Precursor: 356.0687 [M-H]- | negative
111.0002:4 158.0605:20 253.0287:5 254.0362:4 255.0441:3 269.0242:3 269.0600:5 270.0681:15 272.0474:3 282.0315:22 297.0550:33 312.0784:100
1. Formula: C19H16ClNO4
2. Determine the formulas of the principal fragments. 312.0784 C18H15ClNO2-; 297.0550 C17H12ClNO2-; 282.0315 C16H9ClNO2-
3. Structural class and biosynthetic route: Alkaloids; Tryptophan alkaloids; Carboline alkaloids
4. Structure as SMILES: COc1ccc2c(c1)c(CC(=O)O)c(C)n2C(=O)c1ccc(Cl)cc1
5. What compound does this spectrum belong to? indomethacin
6. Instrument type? Orbitrap ID-X
7. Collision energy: merged NCE 15/20/60
